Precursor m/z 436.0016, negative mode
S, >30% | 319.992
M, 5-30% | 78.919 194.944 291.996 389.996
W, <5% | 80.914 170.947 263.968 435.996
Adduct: [M+HCOO]-
Formula: C15H13BrF3NO3
Precursor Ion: C16H14BrF3NO5-
Neutral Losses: CH2O2 (formic acid from the adduct) to 389.996
Diagnostic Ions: 78.919 = bromide
Groups: amide, alcohol, benzene ring, pyrrolidine, furan, trifluoromethyl, aryl bromide
Smiles: O=C(c1cc2cc(Br)ccc2o1)N1CCCC1C(O)C(F)(F)F
Instrument: Bruker timsTOF Pro 2
Collision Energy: 20/40/60 eV combined
Ccs: 184.8
